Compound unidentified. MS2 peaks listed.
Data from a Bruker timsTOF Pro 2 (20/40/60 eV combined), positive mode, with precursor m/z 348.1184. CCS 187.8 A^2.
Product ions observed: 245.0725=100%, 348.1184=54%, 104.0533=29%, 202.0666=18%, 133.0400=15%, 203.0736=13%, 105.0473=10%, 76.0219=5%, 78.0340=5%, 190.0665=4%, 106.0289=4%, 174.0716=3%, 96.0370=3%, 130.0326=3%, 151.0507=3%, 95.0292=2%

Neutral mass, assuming [M+H]+: 348.1184 - 1.0073 = 347.1111 Da.
Accurate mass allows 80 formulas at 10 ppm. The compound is C17H18FN3O2S (+2.2 ppm, 10 rings plus double bonds).
Interpretation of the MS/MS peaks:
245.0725 C13H10FN2O2+, loss of C4H9NS
203.0736 C12H10FNO+, loss of C5H9N2OS
202.0666 C12H9FNO+, loss of C5H10N2OS
190.0665 C11H9FNO+, loss of C6H10N2OS
133.0400 C7H5N2O+, loss of C10H14FNOS
105.0473 C3H9N2S+, loss of C14H10FNO2
104.0533 C4H10NS+, loss of C13H9FN2O2
78.0340 C5H4N+, loss of C12H15FN2O2S
76.0219 C2H6NS+, loss of C15H13FN2O2
Structure: O=C(NCc1ccc(Oc2ccc(F)cc2)nc1)N1CCSCC1 (C17H18FN3O2S).
